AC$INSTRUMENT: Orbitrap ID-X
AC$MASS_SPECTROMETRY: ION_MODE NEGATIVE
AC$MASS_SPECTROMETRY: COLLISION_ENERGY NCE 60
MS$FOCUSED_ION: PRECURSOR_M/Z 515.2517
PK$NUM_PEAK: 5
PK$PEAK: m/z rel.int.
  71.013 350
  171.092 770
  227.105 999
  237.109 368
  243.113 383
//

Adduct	[M-H]-
Neutral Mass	516.2600
Formula	C29H35F3N2O3
Precursor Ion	C29H34F3N2O3-
Class	Benzenoids > Benzene and substituted derivatives > Trifluoromethylbenzenes
Groups	carboxylic acid, tertiary amine, benzene ring, trifluoromethyl
Name	Siponimod
Smiles	CCc1cc(C(C)=NOCc2ccc(C3CCCCC3)c(C(F)(F)F)c2)ccc1CN1CC(C(=O)O)C1
